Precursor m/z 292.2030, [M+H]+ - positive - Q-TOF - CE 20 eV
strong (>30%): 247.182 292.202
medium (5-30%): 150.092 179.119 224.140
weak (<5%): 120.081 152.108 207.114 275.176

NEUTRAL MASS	291.1947
CANDIDATE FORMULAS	C13H26FN3O3 (-0.3 ppm), C16H25N3O2 (+3.6 ppm), C11H26ClN7 (+6.5 ppm), C13H29N3O2S (-8.0 ppm); 9 CHNOPSFCl formulas within 10 ppm
FORMULA	C16H25N3O2
FRAGMENTS	247.182 C15H23N2O+, 224.140 C11H18N3O2+, 179.119 C10H15N2O+, 150.092 C9H12NO+
NEUTRAL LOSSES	CH3NO (formamide (or NH3 + CO)) to 247.182
SMILES	COc1c(C)cnc(CN(CC(N)=O)C2CCCC2)c1C
NAME	2-{cyclopentyl[(4-methoxy-3,5-dimethylpyridin-2-yl)methyl]amino}acetamide
